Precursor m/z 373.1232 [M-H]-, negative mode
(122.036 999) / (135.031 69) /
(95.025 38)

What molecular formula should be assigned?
C17H16F2N6O2
Structure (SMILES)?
O=C(Cn1ncn2nccc2c1=O)NC1CCN(c2ccc(F)cc2F)C1
MS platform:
Bruker timsTOF Pro 2
Energy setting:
40 eV
CCS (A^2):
182.4
